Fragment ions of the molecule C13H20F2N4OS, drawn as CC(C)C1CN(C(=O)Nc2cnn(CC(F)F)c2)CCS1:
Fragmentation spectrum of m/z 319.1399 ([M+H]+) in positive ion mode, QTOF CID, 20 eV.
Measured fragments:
- 129.0736 [2] C7H13S+
- 146.1001 [100] C7H16NS+
- 148.0968 [5]
- 172.0791 [13] C8H14NOS+
- 319.1403 [15] C13H21F2N4OS+
Collision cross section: 176.0
